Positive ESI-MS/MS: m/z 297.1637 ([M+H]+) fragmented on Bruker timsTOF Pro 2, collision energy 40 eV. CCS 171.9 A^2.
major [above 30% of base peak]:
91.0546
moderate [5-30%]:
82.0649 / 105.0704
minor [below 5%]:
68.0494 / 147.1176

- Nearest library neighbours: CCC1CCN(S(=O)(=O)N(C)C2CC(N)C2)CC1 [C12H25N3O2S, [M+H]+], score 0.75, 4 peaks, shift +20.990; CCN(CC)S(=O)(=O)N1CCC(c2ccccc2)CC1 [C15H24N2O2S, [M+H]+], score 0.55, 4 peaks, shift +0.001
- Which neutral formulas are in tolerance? C15H24N2O2S (+1.9 ppm), C14H29ClO2S (-4.2 ppm), C12H22F2N2O4 (+5.6 ppm); 22 CHNOPSFCl formulas within 10 ppm
- What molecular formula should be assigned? C15H24N2O2S
- Output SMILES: N1(S(=O)(=O)c2ccccc2C(C)(C)C)CCC(N)CC1
